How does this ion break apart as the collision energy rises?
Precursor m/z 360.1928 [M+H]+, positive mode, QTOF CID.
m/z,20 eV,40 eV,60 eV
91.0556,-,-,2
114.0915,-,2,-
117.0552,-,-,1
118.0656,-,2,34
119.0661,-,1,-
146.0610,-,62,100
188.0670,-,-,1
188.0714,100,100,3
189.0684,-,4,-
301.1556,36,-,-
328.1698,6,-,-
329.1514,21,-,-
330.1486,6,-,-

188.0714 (C11H10NO2+) rules the low-energy spectrum, and 146.0610 (C9H8NO+) rules the high-energy one.
Molecular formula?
C19H25N3O4
Compound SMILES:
CNC(=O)C1(COC)CCCN1C(=O)c1ccc2c(c1)CCN2C(C)=O
